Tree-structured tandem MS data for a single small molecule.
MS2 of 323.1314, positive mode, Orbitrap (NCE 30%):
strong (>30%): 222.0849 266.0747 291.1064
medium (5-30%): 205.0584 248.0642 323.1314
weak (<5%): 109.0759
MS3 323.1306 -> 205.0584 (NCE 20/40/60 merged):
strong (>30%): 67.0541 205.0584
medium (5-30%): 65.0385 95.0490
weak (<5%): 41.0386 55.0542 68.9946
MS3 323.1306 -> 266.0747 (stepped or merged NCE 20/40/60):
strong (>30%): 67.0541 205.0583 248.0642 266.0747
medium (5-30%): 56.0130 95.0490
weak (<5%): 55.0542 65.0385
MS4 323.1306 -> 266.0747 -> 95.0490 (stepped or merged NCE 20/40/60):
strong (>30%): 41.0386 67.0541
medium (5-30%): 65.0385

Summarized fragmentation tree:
C12H18F3N4O3+ -(C4H10N2O2)-> C8H8F3N2O+
Question: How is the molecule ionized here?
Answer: [M+H]+
Question: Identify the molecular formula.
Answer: C12H17F3N4O3
Question: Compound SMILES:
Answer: COCCNC(=O)N1CCC(c2nnc(C(F)(F)F)o2)CC1
